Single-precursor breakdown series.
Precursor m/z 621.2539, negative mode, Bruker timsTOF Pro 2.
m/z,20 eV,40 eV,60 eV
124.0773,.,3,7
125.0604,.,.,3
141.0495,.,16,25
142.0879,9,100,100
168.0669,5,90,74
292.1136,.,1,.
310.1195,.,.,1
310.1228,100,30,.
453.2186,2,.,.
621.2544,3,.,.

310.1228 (C14H20N3O3S-) dominates at low energy and 142.0879 (C7H12NO2-) at high energy.
{"adduct": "[2M-H]-", "formula": "C14H21N3O3S", "name": "4-{[(4-ethyl-5-methyl-1,3-thiazol-2-yl)carbamoyl]amino}cyclohexane-1-carboxylic acid", "smiles": "CCc1nc(NC(=O)NC2CCC(C(=O)O)CC2)sc1C"}
